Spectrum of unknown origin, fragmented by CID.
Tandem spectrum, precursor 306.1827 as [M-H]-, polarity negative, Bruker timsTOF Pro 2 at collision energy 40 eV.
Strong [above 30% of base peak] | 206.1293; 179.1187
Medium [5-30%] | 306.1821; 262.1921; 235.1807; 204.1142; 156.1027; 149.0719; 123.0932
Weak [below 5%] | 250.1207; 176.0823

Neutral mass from [M-H]-: 306.1827 + 1.0073 = 307.1900 Da.
We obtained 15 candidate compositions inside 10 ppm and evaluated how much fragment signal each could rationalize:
C16H25N3O3 +1.3 ppm, 92%
C10H26N7O2P +4.6 ppm, 90%
C9H22FN9O2 +6.3 ppm, 81%
Formula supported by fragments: C16H25N3O3, +1.3 ppm, RDBE 6.
Assign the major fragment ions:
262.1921 C15H24N3O-, loss of carbon dioxide (CO2)
206.1293 C11H16N3O-, loss of C5H8O2
204.1142 C11H14N3O-, loss of C5H10O2
179.1187 C10H15N2O-, loss of C6H9NO2
156.1027 C8H14NO2-, loss of C8H10N2O
149.0719 C8H9N2O-, loss of C8H15NO2
123.0932 C7H11N2-, loss of C9H13NO3
So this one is 3-[1-(1-tert-butyl-1H-pyrazole-4-carbonyl)piperidin-3-yl]propanoic acid, C16H25N3O3, with SMILES CC(C)(C)n1cc(C(=O)N2CCCC(CCC(=O)O)C2)cn1.
Stereoisomers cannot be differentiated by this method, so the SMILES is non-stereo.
